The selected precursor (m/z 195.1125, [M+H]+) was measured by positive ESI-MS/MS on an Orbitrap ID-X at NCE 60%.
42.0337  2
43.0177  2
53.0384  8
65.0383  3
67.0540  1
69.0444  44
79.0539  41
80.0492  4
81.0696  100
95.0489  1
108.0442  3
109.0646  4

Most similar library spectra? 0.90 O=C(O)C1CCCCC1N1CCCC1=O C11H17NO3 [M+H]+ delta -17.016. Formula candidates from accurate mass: C10H14N2O2 (-1.6 ppm), C5H15ClN6 (+2.8 ppm). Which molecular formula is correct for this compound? C10H14N2O2. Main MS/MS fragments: 81.0696 C6H9+, 79.0539 C6H7+, 69.0444 C3H5N2+. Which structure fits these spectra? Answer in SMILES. O=C(O)C1CCCCC1n1cccn1. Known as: 2-(1H-pyrazol-1-yl)cyclohexane-1-carboxylic acid.
